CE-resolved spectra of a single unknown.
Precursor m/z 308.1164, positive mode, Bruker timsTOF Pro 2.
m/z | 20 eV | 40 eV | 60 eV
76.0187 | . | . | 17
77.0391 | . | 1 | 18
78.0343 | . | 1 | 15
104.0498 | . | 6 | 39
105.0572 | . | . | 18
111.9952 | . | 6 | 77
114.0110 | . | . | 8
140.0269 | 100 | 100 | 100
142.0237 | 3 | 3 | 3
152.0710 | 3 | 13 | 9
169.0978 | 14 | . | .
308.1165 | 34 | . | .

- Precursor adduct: [M+H]+
- MS2 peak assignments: 169.0978 C8H13N2O2+, 152.0710 C8H10NO2+, 140.0269 C7H7ClN+, 111.9952 C5H3ClN+, 105.0572 C7H7N+, 104.0498 C7H6N+, 78.0343 C5H4N+, 76.0187 C5H2N+
- Elemental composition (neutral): C15H18ClN3O2
- Compound: 5-tert-butyl-N-[(1S)-1-(5-chloropyridin-2-yl)ethyl]-1,2-oxazole-3-carboxamide
- Elucidated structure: CC(NC(=O)c1cc(C(C)(C)C)on1)c1ccc(Cl)cn1
